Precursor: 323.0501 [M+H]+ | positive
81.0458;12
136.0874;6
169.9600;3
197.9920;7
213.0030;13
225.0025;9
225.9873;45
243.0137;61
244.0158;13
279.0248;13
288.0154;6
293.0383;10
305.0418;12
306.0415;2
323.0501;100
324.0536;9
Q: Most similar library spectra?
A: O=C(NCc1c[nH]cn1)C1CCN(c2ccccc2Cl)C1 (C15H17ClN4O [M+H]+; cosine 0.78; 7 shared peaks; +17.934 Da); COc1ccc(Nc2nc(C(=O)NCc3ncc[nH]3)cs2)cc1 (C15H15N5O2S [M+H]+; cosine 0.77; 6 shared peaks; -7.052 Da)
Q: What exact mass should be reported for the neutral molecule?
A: 322.0429
Q: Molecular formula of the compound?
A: C13H15BrN4O
Q: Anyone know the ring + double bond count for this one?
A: 8
Q: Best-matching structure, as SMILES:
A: Brc1cncc(C2OCCC2NCc2cc[nH]n2)c1
Q: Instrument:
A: Bruker timsTOF Pro 2
Q: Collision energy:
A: 20 eV
Q: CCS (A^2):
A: 166.8
